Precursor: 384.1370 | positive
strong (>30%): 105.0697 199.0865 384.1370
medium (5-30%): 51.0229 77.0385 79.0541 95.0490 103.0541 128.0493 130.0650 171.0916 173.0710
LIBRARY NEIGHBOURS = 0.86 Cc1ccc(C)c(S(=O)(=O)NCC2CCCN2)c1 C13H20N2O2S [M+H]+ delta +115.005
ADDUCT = [M+H]+
NEUTRAL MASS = 383.1304
FORMULA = C20H21N3O3S
FRAGMENTS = 199.0865 C12H11N2O+; 105.0697 C8H9+; 103.0541 C8H7+; 79.0541 C6H7+; 77.0385 C6H5+
SMILES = O=c1ccc(-c2ccccc2)nn1CCNS(=O)(=O)CCc1ccccc1
INSTRUMENT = Orbitrap ID-X, MSn scans merged into one pseudo-MS2
COLLISION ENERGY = NCE 20/30/40/60 merged
